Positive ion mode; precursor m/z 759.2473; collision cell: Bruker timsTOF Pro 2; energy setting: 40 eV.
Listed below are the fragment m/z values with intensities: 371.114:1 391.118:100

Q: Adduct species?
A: [2M+Na]+
Q: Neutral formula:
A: C16H18F2N4O4
